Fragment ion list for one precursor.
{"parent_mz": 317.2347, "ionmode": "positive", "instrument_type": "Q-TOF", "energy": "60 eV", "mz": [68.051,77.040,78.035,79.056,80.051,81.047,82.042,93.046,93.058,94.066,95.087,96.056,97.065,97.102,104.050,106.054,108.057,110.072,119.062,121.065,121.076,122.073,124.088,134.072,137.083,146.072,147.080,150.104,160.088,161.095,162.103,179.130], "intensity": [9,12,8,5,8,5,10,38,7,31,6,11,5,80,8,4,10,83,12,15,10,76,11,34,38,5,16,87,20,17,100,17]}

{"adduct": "[M+H]+", "neutral_mass": "316.2263", "precursor_ion": "C18H29N4O+", "fragments": "162.103 C9H12N3+, 150.104 C8H12N3+, 137.083 C6H9N4+, 134.072 C7H8N3+, 122.073 C6H8N3+, 110.072 C5H8N3+, 97.102 C7H13+, 93.046 C5H5N2+", "formula": "C18H28N4O", "rdbe": "7", "groups": "amide", "smiles": "CC1(CC(=O)NCc2nnc(C3CC3)n2C2CC2)CCCCC1"}
